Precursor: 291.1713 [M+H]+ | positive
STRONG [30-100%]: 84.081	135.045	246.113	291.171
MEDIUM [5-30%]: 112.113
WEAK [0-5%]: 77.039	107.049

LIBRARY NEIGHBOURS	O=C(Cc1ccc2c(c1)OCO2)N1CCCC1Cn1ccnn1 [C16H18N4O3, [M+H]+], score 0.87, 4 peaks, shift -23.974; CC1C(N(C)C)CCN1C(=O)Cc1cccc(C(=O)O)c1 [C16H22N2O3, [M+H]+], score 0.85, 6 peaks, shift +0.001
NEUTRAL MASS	290.1630
FORMULA	C16H22N2O3
FRAGMENTS	246.113 C14H16NO3+, 135.045 C8H7O2+, 112.113 C7H14N+, 84.081 C5H10N+, 77.039 C6H5+
NEUTRAL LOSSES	C2H7N (dimethylamine or ethylamine) to 246.113
DIAGNOSTIC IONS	77.039 = phenyl
SMILES	CN(C)CC1(NC(=O)Cc2cccc(C(=O)O)c2)CCC1
NAME	3-[({1-[(dimethylamino)methyl]cyclobutyl}carbamoyl)methyl]benzoic acid
INSTRUMENT	Bruker timsTOF Pro 2
COLLISION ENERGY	20/40/60 eV combined
